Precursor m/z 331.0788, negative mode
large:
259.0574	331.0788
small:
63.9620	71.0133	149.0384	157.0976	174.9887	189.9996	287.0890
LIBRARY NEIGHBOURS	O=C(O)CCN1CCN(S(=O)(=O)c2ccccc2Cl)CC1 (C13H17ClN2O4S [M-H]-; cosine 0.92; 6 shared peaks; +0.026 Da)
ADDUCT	[M-H]-
FORMULA	C13H20N2O4S2
SMILES	Cc1cc(C)c(S(=O)(=O)N2CCN(CCC(=O)O)CC2)s1
INSTRUMENT	Orbitrap ID-X
COLLISION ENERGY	NCE 20
